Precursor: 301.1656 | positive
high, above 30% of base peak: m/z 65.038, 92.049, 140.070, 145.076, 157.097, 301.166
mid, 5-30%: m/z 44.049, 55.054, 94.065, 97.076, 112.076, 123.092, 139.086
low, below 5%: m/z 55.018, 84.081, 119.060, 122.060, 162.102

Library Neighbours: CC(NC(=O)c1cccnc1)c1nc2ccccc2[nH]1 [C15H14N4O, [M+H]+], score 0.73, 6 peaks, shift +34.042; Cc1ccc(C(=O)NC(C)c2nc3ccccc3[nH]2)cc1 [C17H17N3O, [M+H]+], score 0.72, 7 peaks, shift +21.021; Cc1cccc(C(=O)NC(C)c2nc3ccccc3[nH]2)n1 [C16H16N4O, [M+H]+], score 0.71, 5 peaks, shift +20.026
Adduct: [M+H]+
Formula: C16H20N4O2
Smiles: CC(NC(=O)C1CCN(C)C(=O)C1)c1nc2ccccc2[nH]1
Instrument: Orbitrap ID-X, MSn scans merged into one pseudo-MS2
Collision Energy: merged NCE 20/30/40/60
